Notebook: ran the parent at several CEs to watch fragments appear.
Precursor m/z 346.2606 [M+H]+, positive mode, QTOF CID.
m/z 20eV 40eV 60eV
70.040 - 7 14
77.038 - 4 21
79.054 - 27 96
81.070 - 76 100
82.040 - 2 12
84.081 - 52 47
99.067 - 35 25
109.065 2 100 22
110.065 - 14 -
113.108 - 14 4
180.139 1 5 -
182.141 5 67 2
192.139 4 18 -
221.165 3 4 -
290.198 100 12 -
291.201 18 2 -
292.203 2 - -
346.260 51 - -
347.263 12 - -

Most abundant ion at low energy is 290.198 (C15H24N5O+); at high energy it is 81.070 (C6H9+).
1. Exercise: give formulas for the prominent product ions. 290.198 C15H24N5O+, 192.139 C12H18NO+, 182.141 C8H16N5+, 113.108 C6H13N2+, 109.065 C7H9O+, 99.067 C3H7N4+, 84.081 C5H10N+, 82.040 C3H4N3+
2. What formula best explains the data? C19H31N5O
3. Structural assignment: CC(C)(C)n1ncnc1CNC1CCN(C(=O)C2CC23CCC3)CC1
